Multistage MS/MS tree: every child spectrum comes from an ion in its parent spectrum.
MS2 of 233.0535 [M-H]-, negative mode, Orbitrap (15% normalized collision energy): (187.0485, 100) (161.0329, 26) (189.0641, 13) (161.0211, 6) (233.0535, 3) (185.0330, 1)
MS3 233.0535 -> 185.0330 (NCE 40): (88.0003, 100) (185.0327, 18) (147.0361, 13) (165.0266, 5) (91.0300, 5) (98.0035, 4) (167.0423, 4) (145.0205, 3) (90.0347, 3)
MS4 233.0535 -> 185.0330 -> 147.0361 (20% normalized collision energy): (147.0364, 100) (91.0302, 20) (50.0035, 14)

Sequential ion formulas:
C9H8F3N2O2- -(CH4O2)-> C8H4F3N2- -(F2)-> C8H4FN2-
Formula: C9H9F3N2O2
Smiles: O=C(O)C1CCCn2cc(C(F)(F)F)nc21
Name: 2-(trifluoromethyl)-5H,6H,7H,8H-imidazo[1,2-a]pyridine-8-carboxylic acid
